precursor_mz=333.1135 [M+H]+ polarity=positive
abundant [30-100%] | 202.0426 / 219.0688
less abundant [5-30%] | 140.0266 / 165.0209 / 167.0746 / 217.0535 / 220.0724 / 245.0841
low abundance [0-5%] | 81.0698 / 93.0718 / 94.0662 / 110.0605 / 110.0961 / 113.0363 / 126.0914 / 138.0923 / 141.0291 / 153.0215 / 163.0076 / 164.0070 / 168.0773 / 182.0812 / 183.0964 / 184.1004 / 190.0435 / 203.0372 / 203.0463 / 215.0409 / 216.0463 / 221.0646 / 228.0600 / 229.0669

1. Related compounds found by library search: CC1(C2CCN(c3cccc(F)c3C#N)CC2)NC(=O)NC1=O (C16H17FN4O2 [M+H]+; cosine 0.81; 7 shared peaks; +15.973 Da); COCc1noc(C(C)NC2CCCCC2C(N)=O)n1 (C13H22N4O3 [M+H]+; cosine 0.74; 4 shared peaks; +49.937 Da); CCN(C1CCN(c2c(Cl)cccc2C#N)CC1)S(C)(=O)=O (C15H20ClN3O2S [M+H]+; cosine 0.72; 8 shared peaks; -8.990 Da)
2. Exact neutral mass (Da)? 332.1040
3. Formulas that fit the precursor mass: C12H19F3O7 (-6.2 ppm), C16H17ClN4O2 (+6.7 ppm), C8H21ClN6O4S (+8.6 ppm), C12H26Cl2N2O2S (-9.0 ppm), C11H18Cl2N8 (+9.3 ppm); 81 CHNOPSFCl formulas within 10 ppm
4. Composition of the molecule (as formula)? C16H17ClN4O2
5. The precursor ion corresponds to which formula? C16H18ClN4O2+
6. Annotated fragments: 219.0688 C12H12ClN2+; 217.0535 C12H10ClN2+; 202.0426 C12H9ClN+
7. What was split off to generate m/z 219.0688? C4H6N2O2
8. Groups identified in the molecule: imide, aniline nitrogen, nitrile, urea, benzene ring, piperidine, aryl chloride
9. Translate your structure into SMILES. CC1(C2CCN(c3c(Cl)cccc3C#N)CC2)NC(=O)NC1=O
10. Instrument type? Bruker timsTOF Pro 2
11. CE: 40 eV
12. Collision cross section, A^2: 166.7
